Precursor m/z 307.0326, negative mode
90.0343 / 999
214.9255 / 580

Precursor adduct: [M-H]-
Neutral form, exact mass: 308.0402
Q: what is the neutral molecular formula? C12H12N4O2S2
Major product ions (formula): 90.0343 C6H4N-
RDB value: 9
Which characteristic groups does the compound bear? nitro, thioether, benzene ring
What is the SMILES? C=CCn1c(CSc2ccccc2[N+](=O)[O-])n[nH]c1=S
MS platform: Orbitrap ID-X
CE: NCE 60%
